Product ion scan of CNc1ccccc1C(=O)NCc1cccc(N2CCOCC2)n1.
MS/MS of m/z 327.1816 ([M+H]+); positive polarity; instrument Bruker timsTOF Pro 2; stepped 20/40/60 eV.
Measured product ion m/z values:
77.039;8 / 79.055;5 / 91.055;10 / 106.066;14 / 116.050;17 / 134.061;100 / 177.103;3 / 194.130;7 / 327.182;67
CCS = 178.3
